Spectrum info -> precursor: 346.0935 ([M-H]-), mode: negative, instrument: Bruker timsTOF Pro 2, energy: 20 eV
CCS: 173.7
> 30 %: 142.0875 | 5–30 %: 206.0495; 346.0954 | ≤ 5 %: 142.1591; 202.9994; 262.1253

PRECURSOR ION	C15H18F2NO4S-
FRAGMENTS	206.0495 C7H12NO4S-, 142.0875 C7H12NO2-
FORMULA	C15H19F2NO4S
RDBE	6
NAME	2-{1-[2-(2,6-difluorophenyl)ethanesulfonyl]piperidin-3-yl}acetic acid
SMILES	O=C(O)CC1CCCN(S(=O)(=O)CCc2c(F)cccc2F)C1
